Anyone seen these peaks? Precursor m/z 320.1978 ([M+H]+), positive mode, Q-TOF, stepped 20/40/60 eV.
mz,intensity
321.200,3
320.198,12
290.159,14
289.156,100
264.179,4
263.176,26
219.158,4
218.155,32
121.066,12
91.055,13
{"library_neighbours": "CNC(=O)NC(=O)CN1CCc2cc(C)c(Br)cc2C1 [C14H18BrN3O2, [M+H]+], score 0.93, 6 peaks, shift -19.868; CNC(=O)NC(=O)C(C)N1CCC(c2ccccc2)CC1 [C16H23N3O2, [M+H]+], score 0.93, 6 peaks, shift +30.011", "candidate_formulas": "C16H30ClNO3 (-2.8 ppm), C17H25N3O3 (+2.9 ppm), C17H25F4N (-5.6 ppm), C14H26F5NO (-9.2 ppm); 17 CHNOPSFCl formulas within 10 ppm", "formula": "C17H25N3O3", "neutral_losses": "CH5N (methylamine) to 289.156", "smiles": "C(=O)(NC)NC(=O)CN1CCCC(Cc2ccccc2OC)C1", "name": "1-(2-{3-[(2-methoxyphenyl)methyl]piperidin-1-yl}acetyl)-3-methylurea"}
